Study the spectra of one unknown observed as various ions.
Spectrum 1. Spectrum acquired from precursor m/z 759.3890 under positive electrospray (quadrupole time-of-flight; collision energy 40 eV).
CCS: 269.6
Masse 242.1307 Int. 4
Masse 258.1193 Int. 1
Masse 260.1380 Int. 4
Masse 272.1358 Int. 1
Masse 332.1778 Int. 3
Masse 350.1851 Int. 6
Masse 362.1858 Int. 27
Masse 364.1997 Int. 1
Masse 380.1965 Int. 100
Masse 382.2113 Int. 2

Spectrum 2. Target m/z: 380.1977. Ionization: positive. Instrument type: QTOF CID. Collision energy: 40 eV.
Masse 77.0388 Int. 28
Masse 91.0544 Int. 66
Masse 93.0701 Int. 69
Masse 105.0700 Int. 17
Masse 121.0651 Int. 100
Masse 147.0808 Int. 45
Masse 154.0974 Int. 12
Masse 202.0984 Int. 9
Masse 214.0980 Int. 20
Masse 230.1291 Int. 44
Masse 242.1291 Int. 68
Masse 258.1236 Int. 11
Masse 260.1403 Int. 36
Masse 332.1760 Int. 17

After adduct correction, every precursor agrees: 379.1909 from 759.3890 as [2M+H]+, 379.1904 from 380.1977 as [M+H]+.
{"formula": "C22H25N3O3", "fragments": "from the [M+H]+ precursor, 242.1291 C14H16N3O+, 147.0808 C10H11O+, 121.0651 C8H9O+, 93.0701 C7H9+, 91.0544 C7H7+", "smiles": "c1ccc(C2CCOC2c2nn(Cc3ccc(CO)cc3)c(=O)n2CC)cc1"}
